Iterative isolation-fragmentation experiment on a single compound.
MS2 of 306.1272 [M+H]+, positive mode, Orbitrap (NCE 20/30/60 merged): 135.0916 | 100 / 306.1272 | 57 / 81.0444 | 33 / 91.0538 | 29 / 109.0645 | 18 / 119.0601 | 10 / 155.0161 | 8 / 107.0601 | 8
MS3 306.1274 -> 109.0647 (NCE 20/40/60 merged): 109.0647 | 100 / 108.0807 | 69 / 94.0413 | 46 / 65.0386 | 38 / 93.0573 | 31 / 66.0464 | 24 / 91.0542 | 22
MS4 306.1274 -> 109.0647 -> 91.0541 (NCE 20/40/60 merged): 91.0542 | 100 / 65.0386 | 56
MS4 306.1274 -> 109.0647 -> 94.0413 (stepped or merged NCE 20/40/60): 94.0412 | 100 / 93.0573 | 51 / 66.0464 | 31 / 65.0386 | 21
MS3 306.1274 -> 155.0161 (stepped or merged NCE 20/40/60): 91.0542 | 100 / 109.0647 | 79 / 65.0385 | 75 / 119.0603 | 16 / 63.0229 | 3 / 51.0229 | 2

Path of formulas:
C15H20N3O2S+ -(C8H13N3)-> C7H7O2S+
Candidate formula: C15H19N3O2S. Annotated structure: Cc1cccc(S(=O)(=O)N2CCCCC2c2ccn[nH]2)c1.
